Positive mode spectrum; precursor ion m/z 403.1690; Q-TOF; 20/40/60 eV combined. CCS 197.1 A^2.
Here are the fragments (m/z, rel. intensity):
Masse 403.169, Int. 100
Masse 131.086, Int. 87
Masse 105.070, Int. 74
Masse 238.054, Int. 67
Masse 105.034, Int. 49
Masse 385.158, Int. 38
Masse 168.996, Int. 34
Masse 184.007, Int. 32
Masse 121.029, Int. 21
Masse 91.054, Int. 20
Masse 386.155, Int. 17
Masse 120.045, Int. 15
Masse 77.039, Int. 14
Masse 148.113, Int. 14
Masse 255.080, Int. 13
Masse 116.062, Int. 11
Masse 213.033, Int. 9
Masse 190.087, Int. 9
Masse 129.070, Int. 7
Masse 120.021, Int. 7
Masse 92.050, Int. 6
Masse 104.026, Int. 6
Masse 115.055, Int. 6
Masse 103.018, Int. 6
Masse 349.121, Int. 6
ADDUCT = [M+H]+
FORMULA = C21H26N2O4S
GROUPS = amide; alcohol; sulfonamide; benzene ring
SMILES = Cc1ccccc1CC(CO)NC(=O)c1cccc(S(=O)(=O)NCC2CC2)c1
NAME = 3-[(cyclopropylmethyl)sulfamoyl]-N-[1-hydroxy-3-(2-methylphenyl)propan-2-yl]benzamide
